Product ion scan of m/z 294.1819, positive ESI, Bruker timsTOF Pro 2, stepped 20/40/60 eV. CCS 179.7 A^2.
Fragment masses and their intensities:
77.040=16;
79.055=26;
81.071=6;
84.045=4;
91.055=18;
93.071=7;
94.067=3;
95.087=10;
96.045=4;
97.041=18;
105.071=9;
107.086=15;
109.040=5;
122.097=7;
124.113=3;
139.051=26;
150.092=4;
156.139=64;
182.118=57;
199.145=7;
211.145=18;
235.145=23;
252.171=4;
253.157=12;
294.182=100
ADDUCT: [M+H]+
FORMULA: C15H23N3O3
SMILES: COCC1(C2CCC2)CN(C(=O)NCc2cnc(C)o2)C1
